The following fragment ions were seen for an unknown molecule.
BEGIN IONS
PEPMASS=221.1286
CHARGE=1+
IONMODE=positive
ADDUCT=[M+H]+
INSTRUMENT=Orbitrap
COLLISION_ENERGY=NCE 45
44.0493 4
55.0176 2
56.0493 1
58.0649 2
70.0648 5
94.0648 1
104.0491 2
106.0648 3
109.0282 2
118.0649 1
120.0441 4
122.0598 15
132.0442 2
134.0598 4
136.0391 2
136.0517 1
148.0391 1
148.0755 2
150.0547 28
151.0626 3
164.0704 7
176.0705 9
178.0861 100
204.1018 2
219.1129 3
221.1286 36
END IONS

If [M+H]+ is correct, the neutral compound is 221.1286 - 1.0073 = 220.1213 Da.
Formula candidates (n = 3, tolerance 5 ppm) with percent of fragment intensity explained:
C12H16N2O2 +0.7 ppm, 100%
C9H17FN2O3 -4.5 ppm, 8%
C7H17ClN6 +4.5 ppm, 7%
m/z 178.0861: C10H12NO2+ (C12H16N2O2); unassigned (C9H17FN2O3).
Assigned: C12H16N2O2; ppm error +0.7; rings + double bonds 6.
Diagnostic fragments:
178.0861 C10H12NO2+, loss of C2H5N
176.0705 C10H10NO2+, loss of C2H7N
164.0704 C9H10NO2+, loss of C3H7N
150.0547 C8H8NO2+, loss of C4H9N
122.0598 C7H8NO+, loss of C5H9NO
Matched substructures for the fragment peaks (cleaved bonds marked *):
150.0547 *N(*)c1cccc2c1OCCO2
Which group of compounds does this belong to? Diazinanes / Piperazines
The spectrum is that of Eltoprazine, C12H16N2O2, SMILES c1cc2c(c(N3CCNCC3)c1)OCCO2.
